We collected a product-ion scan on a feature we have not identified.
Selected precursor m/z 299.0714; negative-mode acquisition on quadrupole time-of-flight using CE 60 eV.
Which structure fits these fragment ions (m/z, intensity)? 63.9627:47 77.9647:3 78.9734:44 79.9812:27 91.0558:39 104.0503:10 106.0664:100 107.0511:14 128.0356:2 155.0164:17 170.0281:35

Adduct [M-H]- -> M = 299.0714 + 1.0073 = 300.0787 Da
57 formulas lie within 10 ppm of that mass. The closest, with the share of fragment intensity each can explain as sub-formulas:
C9H17FN2O6S -1.5 ppm, 97%
C12H16N2O5S +2.3 ppm, 100%
C10H13FN6O2S -6.0 ppm, 100%
Tied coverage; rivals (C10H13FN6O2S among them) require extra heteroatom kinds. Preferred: C12H16N2O5S, +2.3 ppm, RDBE 6.
Can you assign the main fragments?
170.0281 C7H8NO2S-, loss of pyroglutamic acid (C5H7NO3)
155.0164 C7H7O2S-, loss of C5H8N2O3
91.0558 C7H7-, loss of C5H8N2O5S
79.9812 H2NO2S-, loss of C12H13NO3
78.9734 HNO2S-, loss of C12H14NO3
77.9647 NO2S-, loss of C12H15NO3
63.9627 O2S-, loss of C12H15N2O3
Product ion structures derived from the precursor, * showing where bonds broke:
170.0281 *NS(=O)(=O)c1ccc(C)cc1
155.0164 *S(=O)(=O)c1ccc(C)cc1
91.0558 *c1ccc(C)cc1
79.9812 *NS(*)(=O)=O
The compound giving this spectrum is 4-carbamoyl-2-(4-methylbenzenesulfonamido)butanoic acid, C12H16N2O5S, SMILES Cc1ccc(S(=O)(=O)NC(CCC(N)=O)C(=O)O)cc1.
